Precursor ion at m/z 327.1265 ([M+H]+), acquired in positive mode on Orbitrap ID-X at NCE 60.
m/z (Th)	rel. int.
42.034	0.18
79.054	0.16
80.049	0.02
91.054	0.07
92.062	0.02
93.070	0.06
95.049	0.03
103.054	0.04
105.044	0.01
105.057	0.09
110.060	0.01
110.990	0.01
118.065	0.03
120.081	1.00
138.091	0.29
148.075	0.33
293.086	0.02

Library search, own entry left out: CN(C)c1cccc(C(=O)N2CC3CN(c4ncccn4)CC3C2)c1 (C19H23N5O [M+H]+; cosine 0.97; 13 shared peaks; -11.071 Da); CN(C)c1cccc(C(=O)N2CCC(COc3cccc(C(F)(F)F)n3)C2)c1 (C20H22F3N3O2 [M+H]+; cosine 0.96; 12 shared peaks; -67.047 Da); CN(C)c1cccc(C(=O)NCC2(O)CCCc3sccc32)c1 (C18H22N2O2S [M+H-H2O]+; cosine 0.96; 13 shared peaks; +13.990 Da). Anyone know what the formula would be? C17H18N4OS. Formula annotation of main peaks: 148.075 C9H10NO+, 120.081 C8H10N+, 105.057 C7H7N+, 79.054 C6H7+, 42.034 C2H4N+. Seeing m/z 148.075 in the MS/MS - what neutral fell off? C8H9N3S. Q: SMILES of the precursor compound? Cc1sc(-c2ccn[nH]2)cc1NC(=O)c1cccc(N(C)C)c1. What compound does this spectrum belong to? 3-(DIMETHYLAMINO)-N-[2-METHYL-5-(1H-PYRAZOL-5-YL)THIOPHEN-3-YL]BENZAMIDE.
